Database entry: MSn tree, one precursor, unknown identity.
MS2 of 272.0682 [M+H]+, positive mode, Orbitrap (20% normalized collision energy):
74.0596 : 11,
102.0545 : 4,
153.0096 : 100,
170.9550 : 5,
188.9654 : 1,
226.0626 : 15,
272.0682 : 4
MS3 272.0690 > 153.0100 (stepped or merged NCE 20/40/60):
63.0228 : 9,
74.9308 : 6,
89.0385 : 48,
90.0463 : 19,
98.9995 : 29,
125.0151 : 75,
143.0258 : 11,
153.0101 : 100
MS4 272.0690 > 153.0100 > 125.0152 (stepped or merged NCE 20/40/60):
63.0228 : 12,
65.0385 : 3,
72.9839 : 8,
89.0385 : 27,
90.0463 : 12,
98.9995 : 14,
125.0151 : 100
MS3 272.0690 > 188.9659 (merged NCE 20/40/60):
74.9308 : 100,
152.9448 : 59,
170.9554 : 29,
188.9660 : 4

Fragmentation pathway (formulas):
C12H15ClNO4+ -(C4H9NO3)-> C8H6ClO+ -(CO)-> C7H6Cl+
Question: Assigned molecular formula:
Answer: C12H14ClNO4
Question: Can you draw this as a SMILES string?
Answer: Cc1ccc(C(=O)NCC(C)(O)C(=O)O)cc1Cl
Question: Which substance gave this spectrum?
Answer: 3-[(3-chloro-4-methylphenyl)formamido]-2-hydroxy-2-methylpropanoic acid
